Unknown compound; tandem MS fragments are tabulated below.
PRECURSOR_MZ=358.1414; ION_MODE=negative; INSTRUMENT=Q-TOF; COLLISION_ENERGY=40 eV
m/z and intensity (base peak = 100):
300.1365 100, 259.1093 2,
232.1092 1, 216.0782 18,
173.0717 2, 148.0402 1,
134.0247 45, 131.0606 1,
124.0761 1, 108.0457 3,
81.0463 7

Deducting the [M-H]- adduct from the precursor gives 358.1414 + 1.0073 = 359.1487 Da.
10 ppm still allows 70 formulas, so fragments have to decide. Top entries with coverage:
C11H21N9O3S -0.4 ppm, 100%
C18H21N3O5 +1.5 ppm, 100%
C19H17N7O -2.2 ppm, 100%
C16H26NO6P -3.1 ppm, 100%
C12H22N7O4P +4.4 ppm, 100%
Fragments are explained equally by C18H21N3O5 and C19H17N7O; identified formula C18H21N3O5 (+1.5 ppm, RDBE 10).
Main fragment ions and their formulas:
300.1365 C16H18N3O3-, loss of C2H2O2
216.0782 C11H10N3O2-, loss of C7H10O3
134.0247 C7H4NO2-, loss of C11H16N2O3
108.0457 C6H6NO-, loss of C12H14N2O4
81.0463 C4H5N2-, loss of C14H15NO5
So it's Cc1cc(C(=O)Nc2cccc(OCC(=O)O)c2)n(C2CCOCC2)n1, which fits C18H21N3O5.
